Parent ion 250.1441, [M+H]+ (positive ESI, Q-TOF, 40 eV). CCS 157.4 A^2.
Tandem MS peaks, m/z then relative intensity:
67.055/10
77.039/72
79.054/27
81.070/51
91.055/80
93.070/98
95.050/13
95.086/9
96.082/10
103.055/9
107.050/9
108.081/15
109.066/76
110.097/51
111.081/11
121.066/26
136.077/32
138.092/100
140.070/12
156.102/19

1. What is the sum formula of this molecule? C14H19NO3
2. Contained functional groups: carboxylic acid; amide; piperidine
3. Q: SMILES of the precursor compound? C1=CCC(C(=O)N2CCC3(CC2)CC3C(=O)O)C1
